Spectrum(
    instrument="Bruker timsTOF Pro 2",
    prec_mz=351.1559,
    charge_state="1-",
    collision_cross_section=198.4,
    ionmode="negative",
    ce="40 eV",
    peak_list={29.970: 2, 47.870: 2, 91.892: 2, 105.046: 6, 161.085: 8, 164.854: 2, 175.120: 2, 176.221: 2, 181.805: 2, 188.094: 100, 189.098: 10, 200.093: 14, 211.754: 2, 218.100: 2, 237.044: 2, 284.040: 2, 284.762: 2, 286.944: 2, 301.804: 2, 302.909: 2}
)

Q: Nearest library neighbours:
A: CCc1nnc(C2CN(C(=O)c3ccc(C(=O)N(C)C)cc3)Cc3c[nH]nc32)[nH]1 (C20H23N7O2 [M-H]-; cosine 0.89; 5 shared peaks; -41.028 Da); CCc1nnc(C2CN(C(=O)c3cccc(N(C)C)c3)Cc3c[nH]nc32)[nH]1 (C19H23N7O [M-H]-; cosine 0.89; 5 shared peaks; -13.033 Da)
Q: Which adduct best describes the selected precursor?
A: [M-H]-
Q: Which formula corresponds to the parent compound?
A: C18H20N6O2
Q: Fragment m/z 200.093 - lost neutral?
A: C8H9NO2
Q: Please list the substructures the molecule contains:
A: amide; methoxy; benzene ring; pyrazole
Q: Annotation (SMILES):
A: n1cc2c([nH]1)C(c1n[nH]c(CC)n1)CN(C(=O)c1ccc(OC)cc1)C2
